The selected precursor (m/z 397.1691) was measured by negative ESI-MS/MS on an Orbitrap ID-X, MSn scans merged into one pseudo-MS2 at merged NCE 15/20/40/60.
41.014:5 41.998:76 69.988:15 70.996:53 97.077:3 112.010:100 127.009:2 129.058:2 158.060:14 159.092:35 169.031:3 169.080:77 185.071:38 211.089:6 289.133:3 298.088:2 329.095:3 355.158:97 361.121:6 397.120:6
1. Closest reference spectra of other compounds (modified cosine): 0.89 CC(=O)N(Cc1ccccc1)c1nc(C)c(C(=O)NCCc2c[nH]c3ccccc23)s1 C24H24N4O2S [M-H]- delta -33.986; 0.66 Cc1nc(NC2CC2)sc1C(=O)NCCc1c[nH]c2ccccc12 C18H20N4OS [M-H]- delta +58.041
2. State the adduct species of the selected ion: [M-H]-
3. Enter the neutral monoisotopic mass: 398.1776
4. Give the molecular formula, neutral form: C21H26N4O2S
5. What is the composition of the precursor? C21H25N4O2S-
6. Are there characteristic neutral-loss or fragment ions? 41.998 = cyanate
7. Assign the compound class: Indoles and derivatives / Indoles
8. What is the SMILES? CC(=O)N(CC(C)C)c1nc(C)c(C(=O)NCCc2c[nH]c3ccccc23)s1
